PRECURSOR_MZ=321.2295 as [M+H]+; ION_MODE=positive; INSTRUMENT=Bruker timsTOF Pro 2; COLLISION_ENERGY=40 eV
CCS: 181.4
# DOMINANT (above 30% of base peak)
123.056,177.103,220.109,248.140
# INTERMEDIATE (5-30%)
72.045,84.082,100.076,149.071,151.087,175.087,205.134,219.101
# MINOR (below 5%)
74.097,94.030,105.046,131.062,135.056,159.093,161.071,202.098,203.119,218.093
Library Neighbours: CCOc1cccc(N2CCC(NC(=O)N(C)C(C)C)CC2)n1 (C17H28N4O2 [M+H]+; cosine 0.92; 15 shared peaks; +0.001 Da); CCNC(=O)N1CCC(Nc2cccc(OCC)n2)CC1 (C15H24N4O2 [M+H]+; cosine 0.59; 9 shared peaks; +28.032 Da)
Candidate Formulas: C17H28N4O2 (+3.1 ppm), C17H36OS2 (+4.6 ppm), C12H26F2N8 (-8.2 ppm), C22H28N2 (-9.4 ppm); 12 CHNOPSFCl formulas within 10 ppm
Formula: C17H28N4O2
Fragments: 248.140 C13H18N3O2+; 220.109 C11H14N3O2+; 177.103 C10H13N2O+; 151.087 C8H11N2O+; 123.056 C6H7N2O+
Diagnostic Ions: 84.082 = tetrahydropyridinium (piperidine type)
Rdbe: 6
Smiles: CCOc1cccc(N2CCC(NC(=O)N(CC)CC)CC2)n1
Name: 1-[1-(6-ethoxypyridin-2-yl)piperidin-4-yl]-3,3-diethylurea
